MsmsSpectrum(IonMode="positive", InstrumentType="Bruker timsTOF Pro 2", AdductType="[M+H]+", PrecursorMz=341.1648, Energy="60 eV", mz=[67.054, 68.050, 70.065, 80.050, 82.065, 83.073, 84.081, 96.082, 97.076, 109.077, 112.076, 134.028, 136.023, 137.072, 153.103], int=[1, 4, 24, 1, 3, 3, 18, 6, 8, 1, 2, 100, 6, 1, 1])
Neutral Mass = 340.1569
Fragments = 134.028 C4H8NO2S+; 97.076 C5H9N2+; 96.082 C6H10N+; 84.081 C5H10N+; 83.073 C5H9N+; 82.065 C5H8N+; 70.065 C4H8N+; 68.050 C4H6N+
Diagnostic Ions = 84.081 = tetrahydropyridinium (piperidine type)
Formula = C15H24N4O3S
Smiles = O=C(CN1CCCS1(=O)=O)N1CCCC(n2nc(C)cc2C)C1
